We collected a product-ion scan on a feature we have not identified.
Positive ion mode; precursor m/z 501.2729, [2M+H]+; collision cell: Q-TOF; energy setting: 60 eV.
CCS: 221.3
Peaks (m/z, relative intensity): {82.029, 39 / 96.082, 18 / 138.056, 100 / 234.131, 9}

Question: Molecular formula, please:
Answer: C13H18N2O3
Question: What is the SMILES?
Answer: CCc1onc(C)c1C(=O)N1CC(O)C2(CC2)C1
